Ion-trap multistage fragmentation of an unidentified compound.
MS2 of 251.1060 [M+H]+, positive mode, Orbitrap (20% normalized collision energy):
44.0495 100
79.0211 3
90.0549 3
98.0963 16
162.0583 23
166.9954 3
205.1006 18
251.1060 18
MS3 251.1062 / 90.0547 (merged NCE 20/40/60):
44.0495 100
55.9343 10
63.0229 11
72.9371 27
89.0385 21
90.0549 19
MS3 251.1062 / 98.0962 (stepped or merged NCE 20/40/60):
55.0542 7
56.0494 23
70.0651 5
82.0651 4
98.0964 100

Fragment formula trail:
C9H19N2O4S+, minus C6H11NO2S gives C3H8NO2+
C9H19N2O4S+, minus C3H7NO4S gives C6H12N+
Q: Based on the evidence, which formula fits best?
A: C9H18N2O4S
Q: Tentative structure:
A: CC1CCCCN1S(=O)(=O)N(C)CC(=O)O
